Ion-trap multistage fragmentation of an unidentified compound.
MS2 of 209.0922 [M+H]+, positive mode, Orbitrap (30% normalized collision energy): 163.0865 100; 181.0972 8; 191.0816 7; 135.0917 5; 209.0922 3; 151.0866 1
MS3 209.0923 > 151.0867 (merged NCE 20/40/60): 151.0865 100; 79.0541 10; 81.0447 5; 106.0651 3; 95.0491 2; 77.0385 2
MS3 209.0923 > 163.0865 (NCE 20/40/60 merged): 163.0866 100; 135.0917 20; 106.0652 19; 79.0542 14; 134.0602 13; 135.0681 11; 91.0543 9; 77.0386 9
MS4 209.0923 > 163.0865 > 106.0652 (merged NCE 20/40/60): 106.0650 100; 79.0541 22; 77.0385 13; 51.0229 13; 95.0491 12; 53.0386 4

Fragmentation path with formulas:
C10H13N2O3+ -(C2H2O2)-> C8H11N2O+
C10H13N2O3+ -(CH2O2)-> C9H11N2O+ -(C2H3NO)-> C7H8N+
formula: C10H12N2O3
smiles: n1(CC(=O)O)ncc2c(c1=O)CCCC2
